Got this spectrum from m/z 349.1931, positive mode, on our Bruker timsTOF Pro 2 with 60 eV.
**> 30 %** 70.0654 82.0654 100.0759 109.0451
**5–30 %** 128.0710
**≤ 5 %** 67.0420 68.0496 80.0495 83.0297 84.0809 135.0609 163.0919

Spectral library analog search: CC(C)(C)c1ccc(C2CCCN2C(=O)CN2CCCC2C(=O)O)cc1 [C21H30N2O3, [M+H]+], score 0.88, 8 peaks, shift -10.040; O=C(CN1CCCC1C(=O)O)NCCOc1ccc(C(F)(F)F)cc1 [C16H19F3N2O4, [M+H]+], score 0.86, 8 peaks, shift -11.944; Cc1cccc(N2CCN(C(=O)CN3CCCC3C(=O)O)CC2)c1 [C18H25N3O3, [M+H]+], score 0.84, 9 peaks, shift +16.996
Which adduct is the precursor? [M+H]+
Which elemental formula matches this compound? C19H25FN2O3
What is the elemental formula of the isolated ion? C19H26FN2O3+
Fragment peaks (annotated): 128.0710 C6H10NO2+, 109.0451 C7H6F+, 100.0759 C5H10NO+, 84.0809 C5H10N+, 82.0654 C5H8N+, 70.0654 C4H8N+
Which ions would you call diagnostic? 109.0451 = fluorobenzyl; 70.0654 = pyrrolinium (proline/pyrrolidine immonium)
Predicted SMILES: O=C(CN1CCCC1C(=O)O)NCC1(c2ccc(F)cc2)CCCC1
